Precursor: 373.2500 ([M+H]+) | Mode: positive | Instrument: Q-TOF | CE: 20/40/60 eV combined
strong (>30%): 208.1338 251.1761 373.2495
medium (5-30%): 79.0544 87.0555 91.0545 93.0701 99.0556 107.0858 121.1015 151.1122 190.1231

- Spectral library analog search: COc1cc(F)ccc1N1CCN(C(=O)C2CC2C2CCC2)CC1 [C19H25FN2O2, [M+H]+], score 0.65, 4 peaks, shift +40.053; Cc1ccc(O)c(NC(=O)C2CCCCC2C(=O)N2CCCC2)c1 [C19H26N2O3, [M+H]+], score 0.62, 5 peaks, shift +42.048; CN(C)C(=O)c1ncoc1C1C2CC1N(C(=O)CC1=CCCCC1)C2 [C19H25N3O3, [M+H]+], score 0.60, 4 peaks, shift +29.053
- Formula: C22H32N2O3
- Elucidated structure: Cc1cc(C)cc(OCCNC(=O)N2CC3(CCOCC3)C3CCCC32)c1
